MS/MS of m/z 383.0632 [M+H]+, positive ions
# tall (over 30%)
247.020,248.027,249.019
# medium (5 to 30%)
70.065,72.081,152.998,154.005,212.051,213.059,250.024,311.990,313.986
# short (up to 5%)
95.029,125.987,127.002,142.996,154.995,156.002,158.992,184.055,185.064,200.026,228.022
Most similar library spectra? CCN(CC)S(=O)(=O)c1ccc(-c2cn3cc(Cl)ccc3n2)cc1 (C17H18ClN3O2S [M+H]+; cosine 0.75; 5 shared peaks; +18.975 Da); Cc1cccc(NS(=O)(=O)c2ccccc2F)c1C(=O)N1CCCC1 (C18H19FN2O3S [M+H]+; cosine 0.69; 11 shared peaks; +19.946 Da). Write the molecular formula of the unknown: C17H16ClFN2O3S. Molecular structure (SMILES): O=C(c1ccc(Cl)cc1NS(=O)(=O)c1ccccc1F)N1CCCC1. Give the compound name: N-[5-chloro-2-(pyrrolidine-1-carbonyl)phenyl]-2-fluorobenzene-1-sulfonamide. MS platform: Bruker timsTOF Pro 2. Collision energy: 40 eV. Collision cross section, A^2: 178.1.
